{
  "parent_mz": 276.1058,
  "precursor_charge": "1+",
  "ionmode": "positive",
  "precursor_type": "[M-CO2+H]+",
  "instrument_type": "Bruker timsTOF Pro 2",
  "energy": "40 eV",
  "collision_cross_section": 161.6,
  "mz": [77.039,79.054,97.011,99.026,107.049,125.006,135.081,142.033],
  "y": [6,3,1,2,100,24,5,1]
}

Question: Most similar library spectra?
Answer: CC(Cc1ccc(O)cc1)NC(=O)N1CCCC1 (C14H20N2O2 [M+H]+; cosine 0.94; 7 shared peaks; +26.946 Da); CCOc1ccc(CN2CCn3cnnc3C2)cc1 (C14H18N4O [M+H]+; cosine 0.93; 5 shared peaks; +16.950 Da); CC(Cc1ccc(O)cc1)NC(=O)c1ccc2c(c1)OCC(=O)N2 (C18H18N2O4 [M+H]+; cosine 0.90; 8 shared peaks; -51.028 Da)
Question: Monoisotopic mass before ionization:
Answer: 319.0878
Question: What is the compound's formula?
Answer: C16H17NO4S
Question: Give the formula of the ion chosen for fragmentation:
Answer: C15H18NO2S+
Question: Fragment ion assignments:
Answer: 125.006 C6H5OS+; 107.049 C7H7O+; 77.039 C6H5+
Question: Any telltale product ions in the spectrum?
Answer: 77.039 = phenyl
Question: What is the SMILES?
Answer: CC(NS(=O)(=O)c1ccc2c(c1)OCCO2)c1ccccc1
